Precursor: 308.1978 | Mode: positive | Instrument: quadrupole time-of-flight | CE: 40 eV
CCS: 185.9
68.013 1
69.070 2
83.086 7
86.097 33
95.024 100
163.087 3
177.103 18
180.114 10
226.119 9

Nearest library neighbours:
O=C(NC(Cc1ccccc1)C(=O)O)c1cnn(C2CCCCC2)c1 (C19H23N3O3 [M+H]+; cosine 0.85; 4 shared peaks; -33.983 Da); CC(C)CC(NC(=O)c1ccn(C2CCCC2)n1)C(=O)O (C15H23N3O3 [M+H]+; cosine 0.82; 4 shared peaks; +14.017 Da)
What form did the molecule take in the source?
[M+H]+
What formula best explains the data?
C16H25N3O3
How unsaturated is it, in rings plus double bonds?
6
Proposed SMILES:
CC(C)(C)C(NC(=O)c1cnn(C2CCCCC2)c1)C(=O)O
